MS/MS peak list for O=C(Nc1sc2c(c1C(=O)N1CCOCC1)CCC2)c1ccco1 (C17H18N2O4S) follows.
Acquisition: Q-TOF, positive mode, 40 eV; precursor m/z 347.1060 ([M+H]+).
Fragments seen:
88.0757 16
95.0132 75
189.0388 3
192.0118 33
204.0499 9
216.0479 3
232.0437 7
260.0388 100
